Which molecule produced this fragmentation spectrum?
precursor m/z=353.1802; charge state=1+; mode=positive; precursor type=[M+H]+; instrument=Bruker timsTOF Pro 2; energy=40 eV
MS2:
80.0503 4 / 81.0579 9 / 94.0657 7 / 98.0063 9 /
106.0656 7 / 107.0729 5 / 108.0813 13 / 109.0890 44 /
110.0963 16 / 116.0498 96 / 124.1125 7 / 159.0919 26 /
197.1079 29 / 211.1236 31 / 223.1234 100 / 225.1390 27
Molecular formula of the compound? C20H24N4S. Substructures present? tertiary amine, nitrile, benzene ring, piperidine, thiazole. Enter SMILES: CN(Cc1nccs1)C1CC12CCN(Cc1cccc(C#N)c1)CC2.
